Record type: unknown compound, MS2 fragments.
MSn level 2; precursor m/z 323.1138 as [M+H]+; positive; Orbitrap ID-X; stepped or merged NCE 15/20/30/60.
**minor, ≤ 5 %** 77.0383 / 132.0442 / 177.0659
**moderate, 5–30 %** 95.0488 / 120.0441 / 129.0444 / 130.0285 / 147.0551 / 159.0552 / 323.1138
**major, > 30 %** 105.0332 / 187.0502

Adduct [M+H]+ -> M = 323.1138 - 1.0073 = 322.1065 Da
A 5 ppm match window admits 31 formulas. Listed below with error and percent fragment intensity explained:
C17H14N4O3 -0.2 ppm, 100%
C12H15ClN8O +2.4 ppm, 100%
C11H15N8O2P +3.0 ppm, 100%
C14H15FN4O4 -3.8 ppm, 100%
C10H11FN10O2 +4.6 ppm, 100%
Equal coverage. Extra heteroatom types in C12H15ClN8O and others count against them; C17H14N4O3 stands (-0.2 ppm, RDBE 13).
Diagnostic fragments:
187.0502 C10H7N2O2+, loss of C7H8N2O
177.0659 C9H9N2O2+, loss of C8H6N2O
159.0552 C9H7N2O+, loss of C8H8N2O2
147.0551 C8H7N2O+, loss of C9H8N2O2
130.0285 C8H4NO+, loss of C9H11N3O2
129.0444 C8H5N2+, loss of C9H10N2O3
120.0441 C7H6NO+, loss of C10H9N3O2
105.0332 C7H5O+, loss of C10H10N4O2; benzoyl
The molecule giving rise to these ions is O=C(Cn1cnc2ccccc2c1=O)NNC(=O)c1ccccc1 (C17H14N4O3).
